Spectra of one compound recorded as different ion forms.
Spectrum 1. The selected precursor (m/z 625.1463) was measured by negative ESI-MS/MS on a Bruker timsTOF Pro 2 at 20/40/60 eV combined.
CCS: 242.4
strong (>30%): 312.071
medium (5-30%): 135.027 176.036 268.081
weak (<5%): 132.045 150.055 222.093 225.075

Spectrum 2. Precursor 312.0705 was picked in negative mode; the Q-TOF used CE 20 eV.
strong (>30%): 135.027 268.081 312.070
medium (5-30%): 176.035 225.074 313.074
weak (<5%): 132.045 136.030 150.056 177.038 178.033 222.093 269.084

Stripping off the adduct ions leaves 313.0768 from 625.1463 as [2M-H]-; 313.0778 from 312.0705 as [M-H]-.
1. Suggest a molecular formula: C17H15NO3S
2. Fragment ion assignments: from the [M-H]- precursor, 268.081 C16H14NOS-, 222.093 C15H12NO-, 176.035 C9H6NO3-, 150.056 C8H8NO2-, 135.027 C8H7S-
3. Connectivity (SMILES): O=C(O)c1cccc(CNC(=O)C2CSc3ccccc32)c1
